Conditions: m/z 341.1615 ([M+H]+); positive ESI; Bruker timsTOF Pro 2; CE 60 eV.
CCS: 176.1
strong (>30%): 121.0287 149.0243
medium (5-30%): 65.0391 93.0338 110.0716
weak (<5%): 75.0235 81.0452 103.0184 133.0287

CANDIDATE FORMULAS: C18H20N4O3 (+2.0 ppm), C17H25ClN2O3 (-3.4 ppm), C13H18F2N8O (-8.6 ppm), C11H25N4O6P (+9.0 ppm); 50 CHNOPSFCl formulas within 10 ppm
FORMULA: C18H20N4O3
FRAGMENTS: 149.0243 C8H5O3+; 121.0287 C7H5O2+; 110.0716 C5H8N3+; 103.0184 C7H3O+; 93.0338 C6H5O+; 65.0391 C5H5+
GROUPS: carboxylic acid, amide, benzene ring, piperidine
SMILES: CN(c1cccnn1)C1CCN(C(=O)c2cccc(C(=O)O)c2)CC1
